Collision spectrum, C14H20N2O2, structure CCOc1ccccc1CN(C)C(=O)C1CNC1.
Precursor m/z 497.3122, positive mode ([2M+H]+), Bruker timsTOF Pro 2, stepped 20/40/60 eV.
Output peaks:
abundant (over 30%): 135.081 497.312
less abundant (5 to 30%): 91.055 107.086 161.060
low abundance (up to 5%): 107.050 166.123 189.091 218.118 249.160
CCS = 224.4
